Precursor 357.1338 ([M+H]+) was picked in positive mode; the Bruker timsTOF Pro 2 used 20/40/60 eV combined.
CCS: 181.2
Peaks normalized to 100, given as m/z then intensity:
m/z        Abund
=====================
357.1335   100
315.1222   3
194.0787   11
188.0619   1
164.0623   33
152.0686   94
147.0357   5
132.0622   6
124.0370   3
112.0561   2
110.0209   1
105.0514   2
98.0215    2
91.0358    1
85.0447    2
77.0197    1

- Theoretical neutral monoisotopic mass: 356.1260
- Fragment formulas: 194.0787 C8H11F3NO+, 164.0623 C8H7FN3+, 152.0686 C6H9F3N+, 147.0357 C8H4FN2+, 132.0622 C6H8F2N+, 124.0370 C4H5F3N+
- Which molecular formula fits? C16H16F4N4O
- Compute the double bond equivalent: 9
- What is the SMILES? CC(=O)N1CC(Nc2ncnc3ccc(F)cc23)CCC1C(F)(F)F
